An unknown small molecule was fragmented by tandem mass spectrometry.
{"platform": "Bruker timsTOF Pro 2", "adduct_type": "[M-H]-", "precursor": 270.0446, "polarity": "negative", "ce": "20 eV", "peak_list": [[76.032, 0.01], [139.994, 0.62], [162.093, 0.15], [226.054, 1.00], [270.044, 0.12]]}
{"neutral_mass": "271.0514", "precursor_ion": "C11H12NO5S-", "fragments": "226.054 C10H12NO3S-; 139.994 C6H4O2S-", "neutral_losses": "CO2 (carbon dioxide) to 226.054", "formula": "C11H13NO5S", "rdbe": "6", "groups": "carboxylic acid, amide, benzene ring", "smiles": "CN(C)C(=O)CS(=O)(=O)c1ccc(C(=O)O)cc1"}
